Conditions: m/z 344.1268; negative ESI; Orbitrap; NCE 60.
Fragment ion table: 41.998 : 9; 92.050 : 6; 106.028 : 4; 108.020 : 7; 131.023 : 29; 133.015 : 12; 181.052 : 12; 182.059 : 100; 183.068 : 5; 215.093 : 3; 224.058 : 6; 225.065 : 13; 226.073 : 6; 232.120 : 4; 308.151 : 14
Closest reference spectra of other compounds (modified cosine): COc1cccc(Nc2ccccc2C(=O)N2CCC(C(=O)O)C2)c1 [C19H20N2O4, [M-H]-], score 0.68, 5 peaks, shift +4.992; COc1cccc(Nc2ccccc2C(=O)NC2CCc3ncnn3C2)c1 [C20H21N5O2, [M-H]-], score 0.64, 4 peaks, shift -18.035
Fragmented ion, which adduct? [M+Cl]-
Deduce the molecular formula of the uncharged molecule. C17H19N5O
Major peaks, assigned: 308.151 C17H18N5O-, 225.065 C11H7N5O-, 182.059 C10H6N4-, 133.015 C5HN4O-, 131.023 C5HN5-
Functional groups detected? benzene ring; imidazole; pyrimidine
What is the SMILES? c1ccccc1Oc1nc(NC2CCCCC2)c2[nH]cnc2n1
